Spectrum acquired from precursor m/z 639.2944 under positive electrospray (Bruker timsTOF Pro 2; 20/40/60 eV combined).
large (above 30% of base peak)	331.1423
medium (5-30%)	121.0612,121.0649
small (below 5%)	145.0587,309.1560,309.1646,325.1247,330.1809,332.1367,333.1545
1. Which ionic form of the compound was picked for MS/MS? [2M+Na]+
2. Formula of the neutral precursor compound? C19H20N2O2
3. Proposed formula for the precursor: C38H40N4NaO4+
4. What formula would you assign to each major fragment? 331.1423 C19H20N2NaO2+; 121.0649 C8H9O+
5. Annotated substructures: amide, benzene ring, pyridine
6. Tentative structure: c1c(C(=O)NC2CCOC2c2cccnc2)ccc2c1CCC2
